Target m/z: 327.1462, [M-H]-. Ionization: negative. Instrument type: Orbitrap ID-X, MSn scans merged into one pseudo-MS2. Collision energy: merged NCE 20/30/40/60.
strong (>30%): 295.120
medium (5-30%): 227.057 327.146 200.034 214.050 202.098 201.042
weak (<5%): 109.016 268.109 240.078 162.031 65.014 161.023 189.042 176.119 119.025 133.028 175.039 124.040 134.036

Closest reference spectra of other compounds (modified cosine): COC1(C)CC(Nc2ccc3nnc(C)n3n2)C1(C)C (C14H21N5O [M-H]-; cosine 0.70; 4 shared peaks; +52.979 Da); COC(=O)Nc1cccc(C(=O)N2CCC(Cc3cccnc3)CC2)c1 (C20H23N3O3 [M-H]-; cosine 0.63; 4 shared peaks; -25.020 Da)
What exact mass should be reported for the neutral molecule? 328.1535
What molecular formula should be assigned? C17H20N4O3
What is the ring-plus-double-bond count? 10
Any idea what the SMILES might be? COc1cc[nH]c(=O)c1C(=O)Nc1cc(C2CC3CCC2C3)[nH]n1
